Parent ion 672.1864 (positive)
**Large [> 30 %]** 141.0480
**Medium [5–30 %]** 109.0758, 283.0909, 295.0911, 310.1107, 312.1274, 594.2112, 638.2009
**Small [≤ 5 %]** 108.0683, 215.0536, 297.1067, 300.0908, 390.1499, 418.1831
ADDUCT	[M+H]+
FORMULA	C35H34ClN5O3S2
SMILES	Cc1c2c(nn1C)CSCc1cc(n(C)n1)CSc1cc(c3ccccc3c1)OCCCc1c(C(=O)O)n(C)c3c-2c(Cl)ccc13
INSTRUMENT	Orbitrap ID-X
COLLISION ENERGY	NCE 30%
